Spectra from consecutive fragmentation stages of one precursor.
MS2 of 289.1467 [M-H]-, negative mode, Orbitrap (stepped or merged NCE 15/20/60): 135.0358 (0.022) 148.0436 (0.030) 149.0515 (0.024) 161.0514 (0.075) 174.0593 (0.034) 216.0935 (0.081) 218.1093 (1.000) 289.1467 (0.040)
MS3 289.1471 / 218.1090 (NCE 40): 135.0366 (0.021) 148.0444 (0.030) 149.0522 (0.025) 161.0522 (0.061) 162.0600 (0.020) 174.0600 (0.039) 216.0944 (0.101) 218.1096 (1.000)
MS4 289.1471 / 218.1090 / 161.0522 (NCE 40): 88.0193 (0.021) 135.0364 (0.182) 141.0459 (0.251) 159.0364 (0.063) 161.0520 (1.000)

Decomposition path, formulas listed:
C15H18FN4O-, minus C3H5NO gives C12H13FN3-, minus C3H7N gives C9H6FN2-
1. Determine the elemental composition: C15H19FN4O
2. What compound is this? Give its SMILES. CCNC(=O)N1CCC(c2nc3c(F)cccc3[nH]2)CC1
